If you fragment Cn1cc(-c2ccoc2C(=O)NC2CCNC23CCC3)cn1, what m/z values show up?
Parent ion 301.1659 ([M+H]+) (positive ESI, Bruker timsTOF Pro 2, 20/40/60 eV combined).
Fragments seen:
#1 82.066 : 7 "C5H8N+"
#2 110.097 : 25 "C7H12N+"
#3 119.061 : 27 "C7H7N2+"
#4 134.025 : 9 "C7H4NO2+"
#5 175.051 : 79 "C9H7N2O2+"
#6 192.078 : 9 "C9H10N3O2+"
#7 272.140 : 15 "C15H18N3O2+"
#8 301.167 : 100 "C16H21N4O2+"
